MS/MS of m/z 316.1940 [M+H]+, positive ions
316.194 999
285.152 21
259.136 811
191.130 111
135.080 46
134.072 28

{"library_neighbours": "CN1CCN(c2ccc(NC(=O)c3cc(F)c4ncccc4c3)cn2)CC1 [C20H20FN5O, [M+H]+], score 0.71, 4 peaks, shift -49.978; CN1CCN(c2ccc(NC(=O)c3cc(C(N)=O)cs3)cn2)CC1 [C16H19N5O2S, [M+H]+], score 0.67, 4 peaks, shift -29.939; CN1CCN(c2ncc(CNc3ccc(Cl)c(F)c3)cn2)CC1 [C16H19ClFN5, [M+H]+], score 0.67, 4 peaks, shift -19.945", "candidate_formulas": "C17H22FN5 (+2.5 ppm), C16H26FNO4 (+6.8 ppm), C13H28ClF2N3O (-6.9 ppm), C14H28F3NOS (+7.5 ppm); 15 CHNOPSFCl formulas within 10 ppm", "formula": "C17H22FN5", "smiles": "Cc1ccc(F)c(NCc2cnc(N3CCN(C)CC3)nc2)c1", "name": "2-fluoro-5-methyl-N-{[2-(4-methylpiperazin-1-yl)pyrimidin-5-yl]methyl}aniline", "instrument": "Bruker timsTOF Pro 2", "collision_energy": "20 eV", "ccs": "186.0"}
